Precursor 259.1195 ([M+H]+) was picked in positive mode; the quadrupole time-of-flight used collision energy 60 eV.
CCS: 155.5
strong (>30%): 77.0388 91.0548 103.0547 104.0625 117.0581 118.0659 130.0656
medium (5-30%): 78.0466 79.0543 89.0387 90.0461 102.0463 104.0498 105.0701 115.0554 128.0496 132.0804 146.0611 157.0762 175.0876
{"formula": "C13H14N4O2", "groups": "lactam, aniline nitrogen, benzene ring", "smiles": "Cc1noc(CNc2ccc3c(c2)C(=O)NCC3)n1"}
